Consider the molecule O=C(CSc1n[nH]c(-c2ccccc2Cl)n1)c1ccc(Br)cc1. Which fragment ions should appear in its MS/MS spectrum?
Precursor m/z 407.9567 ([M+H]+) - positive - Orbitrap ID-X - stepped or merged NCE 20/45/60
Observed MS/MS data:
- intense (>30%): 118.0413	138.0105	168.9648 [C7H6Br+]	174.0248 [C9H6N2S+]	180.0324 [C8H7ClN3+]	210.9967	224.0045 [C9H7ClN3S+]	407.9566 [C16H12BrClN3OS+]
- moderate (5-30%): 150.0134	153.0214	182.9441 [C7H4BrO+]	212.0045 [C8H7ClN3S+]
